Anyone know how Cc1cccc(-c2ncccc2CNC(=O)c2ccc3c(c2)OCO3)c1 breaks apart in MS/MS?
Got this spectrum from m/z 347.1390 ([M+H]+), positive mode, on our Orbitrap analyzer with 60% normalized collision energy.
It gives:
INTENSE (above 30% of base peak): [149.0233 [C8H5O3+], 167.0730 [C12H9N+], 182.0965 [C13H12N+]]
MODERATE (5-30%): [181.0887 [C13H11N+]]
FAINT (below 5%): [65.0385 [C5H5+], 121.0282 [C7H5O2+], 170.0966 [C12H12N+], 180.0810 [C13H10N+]]
